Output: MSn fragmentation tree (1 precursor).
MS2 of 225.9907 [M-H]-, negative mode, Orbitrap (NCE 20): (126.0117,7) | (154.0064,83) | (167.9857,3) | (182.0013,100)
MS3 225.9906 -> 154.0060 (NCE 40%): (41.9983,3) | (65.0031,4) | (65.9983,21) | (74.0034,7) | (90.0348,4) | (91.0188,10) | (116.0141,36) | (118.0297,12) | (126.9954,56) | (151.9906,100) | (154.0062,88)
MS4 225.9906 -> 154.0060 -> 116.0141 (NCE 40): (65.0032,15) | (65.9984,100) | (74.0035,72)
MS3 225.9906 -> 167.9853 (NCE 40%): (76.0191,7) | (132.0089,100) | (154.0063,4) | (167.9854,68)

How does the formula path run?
C9H5ClNO4- -(C2O3)-> C7H5ClNO- -(ClH3)-> C7H2NO-
C9H5ClNO4- -(C2H2O2)-> C7H3ClNO2-
Composition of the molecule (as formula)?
C9H6ClNO4
Compound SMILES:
O=C(O)Cn1c(=O)oc2ccc(Cl)cc21
Compound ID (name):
(5-Chloro-2-oxo-benzooxazol-3-yl)-acetic acid
